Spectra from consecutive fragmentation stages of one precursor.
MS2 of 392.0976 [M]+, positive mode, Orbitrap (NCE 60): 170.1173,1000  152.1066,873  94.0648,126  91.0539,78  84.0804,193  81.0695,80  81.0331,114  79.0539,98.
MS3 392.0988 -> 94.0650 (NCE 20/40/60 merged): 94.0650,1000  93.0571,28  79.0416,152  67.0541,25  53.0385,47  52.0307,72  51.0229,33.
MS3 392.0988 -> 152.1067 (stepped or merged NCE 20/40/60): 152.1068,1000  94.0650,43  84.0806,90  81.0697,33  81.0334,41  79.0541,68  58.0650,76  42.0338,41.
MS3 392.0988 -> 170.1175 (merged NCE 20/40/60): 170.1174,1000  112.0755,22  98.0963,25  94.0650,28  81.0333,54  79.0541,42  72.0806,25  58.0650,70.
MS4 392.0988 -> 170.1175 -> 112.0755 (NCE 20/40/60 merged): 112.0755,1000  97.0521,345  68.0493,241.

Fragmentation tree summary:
C19H22NO4S2+ -(C13H14O4S2)-> C6H8N+
C19H22NO4S2+ -(C10H8O3S2)-> C9H14NO+
C19H22NO4S2+ -(C10H6O2S2)-> C9H16NO2+ -(C3H6O)-> C6H10NO+
{"formula": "C19H22NO4S2+", "smiles": "C[N+]1(C)C2CC(OC(=O)C(O)(c3cccs3)c3cccs3)CC1C1OC12", "name": "Tiotropium"}
